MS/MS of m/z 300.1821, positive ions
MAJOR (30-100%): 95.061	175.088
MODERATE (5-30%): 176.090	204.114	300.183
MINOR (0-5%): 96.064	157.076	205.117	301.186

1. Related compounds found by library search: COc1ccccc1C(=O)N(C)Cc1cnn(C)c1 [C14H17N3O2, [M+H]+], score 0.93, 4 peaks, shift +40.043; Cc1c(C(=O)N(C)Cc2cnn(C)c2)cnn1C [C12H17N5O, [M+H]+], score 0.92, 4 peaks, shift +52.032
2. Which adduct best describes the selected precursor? [M+H]+
3. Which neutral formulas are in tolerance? C16H21N5O (+0.7 ppm), C16H29NS2 (+2.3 ppm), C13H22FN5O2 (-3.1 ppm), C15H26ClN3O (-5.4 ppm), C11H27FN3O3P (-8.6 ppm); 17 CHNOPSFCl formulas within 10 ppm
4. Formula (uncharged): C16H21N5O
5. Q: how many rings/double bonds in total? 9
6. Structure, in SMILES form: CN(Cc1cnn(C)c1)C(=O)c1cccnc1N1CCCC1
7. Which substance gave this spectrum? N-methyl-N-[(1-methyl-1H-pyrazol-4-yl)methyl]-2-(pyrrolidin-1-yl)pyridine-3-carboxamide
8. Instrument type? Bruker timsTOF Pro 2
9. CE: 20 eV
10. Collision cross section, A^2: 168.4
